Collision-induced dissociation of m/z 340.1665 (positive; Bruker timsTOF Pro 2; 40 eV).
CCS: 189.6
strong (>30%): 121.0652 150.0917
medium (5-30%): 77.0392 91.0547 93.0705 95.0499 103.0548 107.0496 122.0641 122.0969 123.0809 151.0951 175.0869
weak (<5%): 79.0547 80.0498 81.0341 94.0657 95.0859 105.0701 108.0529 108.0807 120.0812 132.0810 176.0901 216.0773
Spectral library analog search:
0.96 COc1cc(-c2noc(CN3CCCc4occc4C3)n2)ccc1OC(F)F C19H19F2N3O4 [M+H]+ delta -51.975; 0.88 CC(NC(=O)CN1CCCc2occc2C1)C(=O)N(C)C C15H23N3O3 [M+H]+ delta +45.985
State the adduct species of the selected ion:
[M+H]+
Computed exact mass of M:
339.1583
What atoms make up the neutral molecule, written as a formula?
C19H21N3O3
What's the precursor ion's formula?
C19H22N3O3+
Fragment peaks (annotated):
150.0917 C9H12NO+, 122.0969 C8H12N+, 121.0652 C8H9O+, 107.0496 C7H7O+, 93.0705 C7H9+
Report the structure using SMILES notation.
COc1cc(-c2noc(CN3CCCc4occc4C3)n2)ccc1C
